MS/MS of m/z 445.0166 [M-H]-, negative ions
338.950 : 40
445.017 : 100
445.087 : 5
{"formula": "C18H15IN4O2", "fragments": "338.950 C11H6IN3O2-", "smiles": "COc1cc2c(cc1I)ncc1[nH]c(=O)n(C(C)c3ccccn3)c12", "instrument": "Orbitrap ID-X", "collision_energy": "20% (normalized)"}
